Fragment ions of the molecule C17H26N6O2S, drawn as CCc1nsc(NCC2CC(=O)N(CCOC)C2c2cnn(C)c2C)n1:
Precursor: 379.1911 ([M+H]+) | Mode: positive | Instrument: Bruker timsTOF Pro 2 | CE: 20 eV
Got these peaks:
+++ > 30 %: [154.087 [C8H12NO2+]	304.124 [C14H18N5OS+]]
++ 5–30 %: [109.077 [C6H9N2+]	142.087 [C7H12NO2+]	238.155 [C12H20N3O2+]	250.155 [C13H20N3O2+]	379.191 [C17H27N6O2S+]]
+ ≤ 5 %: [218.129 [C12H16N3O+]]
CCS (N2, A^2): 188.1
